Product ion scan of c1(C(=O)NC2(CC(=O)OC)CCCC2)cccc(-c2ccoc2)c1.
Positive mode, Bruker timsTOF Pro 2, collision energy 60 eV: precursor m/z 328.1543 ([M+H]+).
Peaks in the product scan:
m/z	Int.	assignment
171.047	6	C11H7O2+
143.050	10	C10H7O+
127.055	19	C10H7+
117.070	16	C9H9+
115.055	100	C9H7+
109.066	3	C7H9O+
91.055	6	C7H7+
89.039	4	C7H5+
81.071	11	C6H9+
79.055	6	C6H7+
